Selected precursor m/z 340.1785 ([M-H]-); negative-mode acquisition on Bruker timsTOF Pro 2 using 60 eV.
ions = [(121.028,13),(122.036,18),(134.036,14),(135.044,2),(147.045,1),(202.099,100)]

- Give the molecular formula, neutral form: C18H23N5O2
- Suggested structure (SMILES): CCCn1nc(C(=O)Nc2cc(C3CC4CCC3C4)[nH]n2)ccc1=O
